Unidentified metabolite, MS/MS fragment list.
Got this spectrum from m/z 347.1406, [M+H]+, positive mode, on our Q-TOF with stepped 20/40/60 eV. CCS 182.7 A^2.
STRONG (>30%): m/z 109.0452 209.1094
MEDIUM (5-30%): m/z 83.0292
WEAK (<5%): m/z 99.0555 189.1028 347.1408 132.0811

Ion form [M+H]+; neutral M computed as 347.1406 - 1.0073 = 346.1333.
Elemental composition C18H19FN2O4 (+1.3 ppm, RDBE 10), picked from 80 formulas within 10 ppm.
Annotated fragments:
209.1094 C11H14FN2O+, loss of C7H6O3
109.0452 C7H6F+, loss of C11H14N2O4; fluorobenzyl
Note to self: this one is CN(Cc1ccc(F)cc1)C(=O)NCCOc1ccc2c(c1)OCO2, C18H19FN2O4.
